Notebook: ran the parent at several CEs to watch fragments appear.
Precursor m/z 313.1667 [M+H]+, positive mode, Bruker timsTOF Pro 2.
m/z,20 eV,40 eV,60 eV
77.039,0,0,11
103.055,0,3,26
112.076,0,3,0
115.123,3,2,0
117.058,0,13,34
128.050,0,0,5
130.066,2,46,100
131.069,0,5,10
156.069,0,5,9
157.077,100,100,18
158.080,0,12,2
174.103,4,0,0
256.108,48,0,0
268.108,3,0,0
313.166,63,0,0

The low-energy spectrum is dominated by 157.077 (C10H9N2+), the high-energy spectrum by 130.066 (C9H8N+).
- Write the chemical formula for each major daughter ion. 256.108 C14H14N3O2+; 157.077 C10H9N2+; 130.066 C9H8N+; 117.058 C8H7N+; 77.039 C6H5+
- Which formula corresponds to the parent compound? C17H20N4O2
- Structure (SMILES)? CCN1CC(C(=O)NCc2ccccc2-n2cccn2)CC1=O
- Which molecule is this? 1-ethyl-5-oxo-N-{[2-(1H-pyrazol-1-yl)phenyl]methyl}pyrrolidine-3-carboxamide
